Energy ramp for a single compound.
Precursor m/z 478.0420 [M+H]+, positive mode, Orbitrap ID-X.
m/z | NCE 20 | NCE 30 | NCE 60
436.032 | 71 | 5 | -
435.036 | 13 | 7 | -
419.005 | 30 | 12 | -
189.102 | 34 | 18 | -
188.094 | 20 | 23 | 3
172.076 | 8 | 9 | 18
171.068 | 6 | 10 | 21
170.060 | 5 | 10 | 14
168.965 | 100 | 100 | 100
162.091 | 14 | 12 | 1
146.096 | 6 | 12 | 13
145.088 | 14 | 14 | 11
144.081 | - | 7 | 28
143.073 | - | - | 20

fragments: 436.032 C18H19BrN3O3S+; 419.005 C18H16BrN2O3S+; 189.102 C11H13N2O+; 188.094 C11H12N2O+; 172.076 C11H10NO+; 170.060 C11H8NO+; 168.965 C7H6Br+; 146.096 C10H12N+
formula: C20H20BrN3O4S
name: N-[4-(3-{[(4-BROMOPHENYL)METHYL]SULFAMOYL}-4-METHYLPHENYL)-3-METHYL-1,2-OXAZOL-5-YL]ACETAMIDE
smiles: CC(=O)Nc1onc(C)c1-c1ccc(C)c(S(=O)(=O)NCc2ccc(Br)cc2)c1
